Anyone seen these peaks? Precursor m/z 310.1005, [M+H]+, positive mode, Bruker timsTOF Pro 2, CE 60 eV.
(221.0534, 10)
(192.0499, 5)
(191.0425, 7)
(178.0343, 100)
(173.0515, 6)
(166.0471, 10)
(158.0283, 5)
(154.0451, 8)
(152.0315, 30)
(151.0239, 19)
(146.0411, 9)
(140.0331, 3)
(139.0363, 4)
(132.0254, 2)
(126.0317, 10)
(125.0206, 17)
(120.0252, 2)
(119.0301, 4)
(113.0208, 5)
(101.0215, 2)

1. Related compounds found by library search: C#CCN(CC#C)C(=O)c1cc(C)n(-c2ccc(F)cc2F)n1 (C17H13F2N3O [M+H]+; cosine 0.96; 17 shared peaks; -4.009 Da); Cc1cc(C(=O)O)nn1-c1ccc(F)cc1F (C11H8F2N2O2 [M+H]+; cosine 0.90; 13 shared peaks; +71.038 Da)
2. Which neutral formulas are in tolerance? C9H19N5O3S2 (+0.9 ppm), C14H13F2N3O3 (+2.3 ppm), C11H18Cl2FN5 (+2.9 ppm), C6H18ClF2N7OS (-5.8 ppm), C14H13F6N (-6.5 ppm); 48 CHNOPSFCl formulas within 10 ppm
3. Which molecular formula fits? C14H13F2N3O3
4. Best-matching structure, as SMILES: Cc1cc(C(=O)OC(C)C(N)=O)nn1-c1ccc(F)cc1F
